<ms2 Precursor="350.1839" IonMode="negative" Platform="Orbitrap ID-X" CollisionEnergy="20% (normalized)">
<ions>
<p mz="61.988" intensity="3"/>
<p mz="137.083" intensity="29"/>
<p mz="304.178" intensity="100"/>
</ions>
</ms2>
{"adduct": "[M+HCOO]-", "formula": "C15H23N5O2", "fragments": "304.178 C15H22N5O2-; 137.083 C6H9N4-", "neutral_losses": "CH2O2 (formic acid from the adduct) to 304.178", "rdbe": "7", "smiles": "O=C(N1CCC(c2ncn[nH]2)C1)C1(NC(C)=O)CCCCC1"}
